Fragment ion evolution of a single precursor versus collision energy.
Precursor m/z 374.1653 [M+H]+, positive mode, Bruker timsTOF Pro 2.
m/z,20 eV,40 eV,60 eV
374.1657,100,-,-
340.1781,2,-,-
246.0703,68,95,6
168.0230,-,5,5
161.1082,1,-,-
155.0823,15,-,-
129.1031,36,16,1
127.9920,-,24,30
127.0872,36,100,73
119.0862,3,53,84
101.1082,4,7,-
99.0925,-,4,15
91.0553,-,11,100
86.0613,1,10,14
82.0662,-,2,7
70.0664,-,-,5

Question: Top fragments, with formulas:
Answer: 246.0703 C12H12N3OS+; 155.0823 C7H11N2O2+; 129.1031 C6H13N2O+; 127.9920 C3H2N3OS+; 127.0872 C6H11N2O+; 119.0862 C9H11+; 99.0925 C5H11N2+; 86.0613 C4H8NO+
Question: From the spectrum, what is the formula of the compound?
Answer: C18H23N5O2S
Question: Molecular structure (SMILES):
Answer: CC1C(=O)N(C)CCN1C(=O)Nc1nnc(C(C)(C)c2ccccc2)s1
Question: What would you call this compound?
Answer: 2,4-dimethyl-3-oxo-N-[5-(2-phenylpropan-2-yl)-1,3,4-thiadiazol-2-yl]piperazine-1-carboxamide
